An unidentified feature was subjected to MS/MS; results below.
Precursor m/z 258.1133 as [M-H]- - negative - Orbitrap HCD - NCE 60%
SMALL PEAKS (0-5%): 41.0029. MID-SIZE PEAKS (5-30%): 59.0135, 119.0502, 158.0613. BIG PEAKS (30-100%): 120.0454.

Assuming [M-H]-, what neutral mass results? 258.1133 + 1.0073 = 259.1206 Da.
Searched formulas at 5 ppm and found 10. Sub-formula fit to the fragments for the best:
C15H17NO3 -1.0 ppm, 100%
C6H19FN5O3P -1.5 ppm, 100%
C10H18ClN5O +2.3 ppm, 91%
C9H18N5O2P +3.0 ppm, 100%
C8H14FN7O2 +4.9 ppm, 100%
Rather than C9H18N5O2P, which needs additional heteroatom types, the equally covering C15H17NO3 is selected (-1.0 ppm, RDBE 8).
Assigned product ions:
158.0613 C10H8NO-, loss of C5H8O2
120.0454 C7H6NO-, loss of C8H10O2
119.0502 C8H7O-, loss of C7H9NO2
59.0135 C2H3O2-, loss of C13H13NO; acetate or sugar cross-ring ion
Explained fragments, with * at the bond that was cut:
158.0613 *C=CC(*)Nc1ccc(C=O)cc1
120.0454 *Nc1ccc(C=O)cc1
119.0502 *C(=O)CC(*)C=CC=CC
59.0135 *CC(=O)O
All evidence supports C15H17NO3 with the connectivity C(C=CC)=CC(CC(=O)O)Nc1ccc(C=O)cc1.
What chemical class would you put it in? Organic acids and derivatives > Carboxylic acids and derivatives > Amino acids, peptides, and analogues
